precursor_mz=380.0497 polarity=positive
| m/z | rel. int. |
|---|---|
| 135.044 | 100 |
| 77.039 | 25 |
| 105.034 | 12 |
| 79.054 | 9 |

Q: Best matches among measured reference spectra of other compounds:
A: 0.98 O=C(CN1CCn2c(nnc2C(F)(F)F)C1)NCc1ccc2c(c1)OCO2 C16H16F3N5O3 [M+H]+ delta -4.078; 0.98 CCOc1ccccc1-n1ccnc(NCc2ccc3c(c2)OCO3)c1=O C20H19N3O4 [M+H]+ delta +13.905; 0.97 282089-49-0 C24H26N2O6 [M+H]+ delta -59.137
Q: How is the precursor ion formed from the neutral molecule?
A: [M+H]+
Q: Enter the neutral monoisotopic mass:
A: 379.0419
Q: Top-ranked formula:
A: C17H18BrNO4
Q: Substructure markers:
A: 135.044 = methylenedioxybenzyl or methoxybenzoyl; 77.039 = phenyl
Q: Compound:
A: 1-{[(1,3-dioxaindan-5-yl)methyl]amino}-3-(4-bromophenoxy)propan-2-ol
Q: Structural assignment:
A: c1cc(Br)ccc1OCC(O)CNCc1ccc2c(c1)OCO2
Q: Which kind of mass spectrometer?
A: Bruker timsTOF Pro 2
Q: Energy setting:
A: 60 eV
Q: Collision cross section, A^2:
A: 182.9
